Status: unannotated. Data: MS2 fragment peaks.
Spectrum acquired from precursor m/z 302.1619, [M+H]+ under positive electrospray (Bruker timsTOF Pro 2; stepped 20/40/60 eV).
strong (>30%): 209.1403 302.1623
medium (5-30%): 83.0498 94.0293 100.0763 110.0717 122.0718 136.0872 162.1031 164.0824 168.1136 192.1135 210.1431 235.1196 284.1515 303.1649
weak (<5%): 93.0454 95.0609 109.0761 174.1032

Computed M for [M+H]+: 302.1619 - 1.0073 = 301.1546
Entry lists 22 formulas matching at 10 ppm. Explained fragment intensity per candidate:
C12H20FN5O3 -1.3 ppm, 79%
C15H19N5O2 +2.5 ppm, 88%
C12H23N5O2S -8.7 ppm, 79%
Fragment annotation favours C15H19N5O2, with a +2.5 ppm error and RDBE of 9.
Main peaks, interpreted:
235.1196 C11H15N4O2+, loss of C4H5N
209.1403 C10H17N4O+, loss of C5H3NO
192.1135 C10H14N3O+, loss of C5H6N2O
122.0718 C6H8N3+, loss of C9H12N2O2
110.0717 C5H8N3+, loss of C10H12N2O2
Here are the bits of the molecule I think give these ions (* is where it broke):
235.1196 *C(=O)NC1CCOCC1Nc1ccnc(C)n1
209.1403 *NC1CCOCC1Nc1ccnc(C)n1
192.1135 *C1CCOCC1Nc1ccnc(C)n1
122.0718 *C(*)Nc1ccnc(C)n1
The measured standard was N-[(3S,4S)-3-[(2-methylpyrimidin-4-yl)amino]oxan-4-yl]-1H-pyrrole-2-carboxamide (C15H19N5O2), SMILES Cc1nccc(NC2COCCC2NC(=O)c2ccc[nH]2)n1.
